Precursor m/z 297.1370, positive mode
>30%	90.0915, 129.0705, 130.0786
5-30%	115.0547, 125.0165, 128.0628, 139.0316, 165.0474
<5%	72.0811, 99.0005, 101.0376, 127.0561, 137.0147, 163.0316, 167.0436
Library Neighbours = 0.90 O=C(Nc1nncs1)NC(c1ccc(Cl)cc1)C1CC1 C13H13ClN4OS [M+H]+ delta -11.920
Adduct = [M+H]+
Formula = C15H21ClN2O2
Fragments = 165.0474 C10H10Cl+; 139.0316 C8H8Cl+; 130.0786 C10H10+; 129.0705 C10H9+; 128.0628 C10H8+; 125.0165 C7H6Cl+; 115.0547 C9H7+; 90.0915 C4H12NO+
Smiles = CCC(CO)NC(=O)NC1CC(c2ccc(Cl)cc2)C1
Instrument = Bruker timsTOF Pro 2
Collision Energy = 40 eV
Ccs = 177.4
